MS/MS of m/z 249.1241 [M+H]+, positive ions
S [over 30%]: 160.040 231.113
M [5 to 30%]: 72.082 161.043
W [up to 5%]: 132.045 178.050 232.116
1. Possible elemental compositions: C13H16N2O3 (+2.9 ppm), C11H18F2N2S (+3.8 ppm), C8H16F4N2O2 (+8.2 ppm); 10 CHNOPSFCl formulas within 10 ppm
2. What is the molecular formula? C13H16N2O3
3. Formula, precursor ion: C13H17N2O3+
4. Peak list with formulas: 231.113 C13H15N2O2+, 160.040 C9H6NO2+, 72.082 C4H10N+
5. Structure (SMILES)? Cc1nc2c(C(=O)N(C)C(C)CO)cccc2o1
6. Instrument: Bruker timsTOF Pro 2
7. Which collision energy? 20 eV
